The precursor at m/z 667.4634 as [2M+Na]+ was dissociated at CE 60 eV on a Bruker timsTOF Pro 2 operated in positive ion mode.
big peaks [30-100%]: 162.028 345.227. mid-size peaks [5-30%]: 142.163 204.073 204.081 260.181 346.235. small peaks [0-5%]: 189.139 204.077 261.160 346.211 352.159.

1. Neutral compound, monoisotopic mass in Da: 322.2369
2. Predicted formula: C17H30N4O2
3. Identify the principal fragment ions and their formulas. 204.077 C10H10N3O2+, 162.028 C5H5N3NaO2+
4. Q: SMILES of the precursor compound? CC(C)c1noc(CCNC(=O)N(C)C(C)C2CCCCC2)n1
5. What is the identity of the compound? 1-(1-cyclohexylethyl)-1-methyl-3-{2-[3-(propan-2-yl)-1,2,4-oxadiazol-5-yl]ethyl}urea
